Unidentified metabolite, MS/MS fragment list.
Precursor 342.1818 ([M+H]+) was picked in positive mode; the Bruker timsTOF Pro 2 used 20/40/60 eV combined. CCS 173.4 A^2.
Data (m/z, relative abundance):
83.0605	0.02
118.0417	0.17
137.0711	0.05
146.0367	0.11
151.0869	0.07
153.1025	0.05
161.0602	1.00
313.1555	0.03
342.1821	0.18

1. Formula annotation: C19H23N3O3
2. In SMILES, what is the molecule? c1cc(OC)cc2cc(CNCC3CCOC3c3ccnn3C)oc12
